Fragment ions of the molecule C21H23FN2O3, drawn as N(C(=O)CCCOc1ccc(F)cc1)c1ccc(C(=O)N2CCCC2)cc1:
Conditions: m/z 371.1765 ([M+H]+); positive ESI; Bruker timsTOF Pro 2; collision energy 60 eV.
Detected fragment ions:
(120.045 1.00)
(92.050 0.41)
(160.040 0.38)
(161.108 0.20)
(231.113 0.17)
(190.111 0.11)
(98.060 0.08)
(146.024 0.08)
(146.096 0.07)
(119.037 0.06)
(121.029 0.04)
(65.039 0.04)
(125.039 0.03)
(118.042 0.03)
(162.056 0.02)
(132.044 0.02)
(69.033 0.02)
CCS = 188.3
